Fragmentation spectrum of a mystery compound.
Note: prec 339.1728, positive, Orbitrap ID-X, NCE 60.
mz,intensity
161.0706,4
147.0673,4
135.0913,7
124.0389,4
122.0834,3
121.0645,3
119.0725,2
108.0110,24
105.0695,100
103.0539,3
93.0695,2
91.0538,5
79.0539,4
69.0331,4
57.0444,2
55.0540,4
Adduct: [M+H]+
Neutral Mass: 338.1664
Formula: C17H26N2O3S
Rdbe: 6
Smiles: CC(NC(=O)CN(C1CCCCC1)S(C)(=O)=O)c1ccccc1
